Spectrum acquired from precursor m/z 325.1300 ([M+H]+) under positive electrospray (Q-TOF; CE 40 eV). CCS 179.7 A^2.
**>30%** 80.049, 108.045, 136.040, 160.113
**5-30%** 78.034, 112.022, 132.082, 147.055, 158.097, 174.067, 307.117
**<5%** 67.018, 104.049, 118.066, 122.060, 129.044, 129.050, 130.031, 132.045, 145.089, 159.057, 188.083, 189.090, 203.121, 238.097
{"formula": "C17H16N4O3", "smiles": "CN(Cc1nc2ccccc2c(=O)[nH]1)C(=O)c1ccn(C)c(=O)c1", "name": "N,1-dimethyl-2-oxo-N-[(4-oxo-3,4-dihydroquinazolin-2-yl)methyl]-1,2-dihydropyridine-4-carboxamide"}
